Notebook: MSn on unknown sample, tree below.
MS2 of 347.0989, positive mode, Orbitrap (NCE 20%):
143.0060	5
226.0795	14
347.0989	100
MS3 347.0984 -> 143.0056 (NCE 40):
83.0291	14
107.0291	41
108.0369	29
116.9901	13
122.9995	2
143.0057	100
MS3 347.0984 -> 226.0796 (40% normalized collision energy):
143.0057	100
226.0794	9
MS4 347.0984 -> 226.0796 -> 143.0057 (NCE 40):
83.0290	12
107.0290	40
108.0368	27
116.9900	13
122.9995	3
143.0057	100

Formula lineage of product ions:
C15H21ClFN2O2S+ -(C8H16N2O2S)-> C7H5ClF+
C15H21ClFN2O2S+ -(C3H7NO2S)-> C12H14ClFN+ -(C5H9N)-> C7H5ClF+
- What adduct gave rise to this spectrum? [M+H]+
- Molecular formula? C15H20ClFN2O2S
- Candidate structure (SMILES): C1C(NS(=O)(=O)C2CC2)CCCN1Cc1c(F)cccc1Cl
